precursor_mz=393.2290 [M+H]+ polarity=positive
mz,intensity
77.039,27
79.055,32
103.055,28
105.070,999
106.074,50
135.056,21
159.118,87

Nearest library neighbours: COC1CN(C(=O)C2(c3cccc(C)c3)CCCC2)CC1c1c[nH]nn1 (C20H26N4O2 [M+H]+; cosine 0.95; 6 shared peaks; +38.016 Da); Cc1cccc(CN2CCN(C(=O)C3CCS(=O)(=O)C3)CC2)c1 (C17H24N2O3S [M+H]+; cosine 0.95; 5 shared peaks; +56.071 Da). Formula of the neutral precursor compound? C23H28N4O2. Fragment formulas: 159.118 C12H15+, 105.070 C8H9+, 79.055 C6H7+. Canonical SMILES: n1cccc(C(N)=O)c1N1CCN(C(=O)C2(c3cccc(C)c3)CCCC2)CC1. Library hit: 2-{4-[1-(3-methylphenyl)cyclopentanecarbonyl]piperazin-1-yl}pyridine-3-carboxamide. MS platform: Bruker timsTOF Pro 2. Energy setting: 60 eV. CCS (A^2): 196.2.
